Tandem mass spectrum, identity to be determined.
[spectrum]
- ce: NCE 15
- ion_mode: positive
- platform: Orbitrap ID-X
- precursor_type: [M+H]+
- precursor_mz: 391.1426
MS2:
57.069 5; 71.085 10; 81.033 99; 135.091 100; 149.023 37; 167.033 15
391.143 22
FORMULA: C18H22N4O4S
SMILES: Cc1noc(C)c1S(=O)(=O)N(Cc1ccco1)Cc1nn(C)c2c1CCC2
